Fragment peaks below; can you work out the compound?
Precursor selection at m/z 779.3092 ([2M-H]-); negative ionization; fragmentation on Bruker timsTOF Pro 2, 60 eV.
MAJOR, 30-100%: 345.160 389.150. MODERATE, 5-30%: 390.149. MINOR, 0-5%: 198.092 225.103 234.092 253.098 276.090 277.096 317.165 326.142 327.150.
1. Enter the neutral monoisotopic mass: 390.1580
2. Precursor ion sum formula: C46H43N4O8-
3. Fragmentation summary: 389.150 C23H21N2O4-; 345.160 C22H21N2O2-; 234.092 C16H12NO-; 198.092 C13H12NO-
4. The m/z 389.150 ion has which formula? C23H21N2O4-
5. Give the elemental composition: C23H22N2O4
6. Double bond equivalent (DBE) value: 14
7. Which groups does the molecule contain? carboxylic acid; amide; benzene ring; piperidine
8. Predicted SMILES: Cc1ccc(-c2cnc(-c3ccccc3C(=O)N3CCC(C(=O)O)CC3)o2)cc1
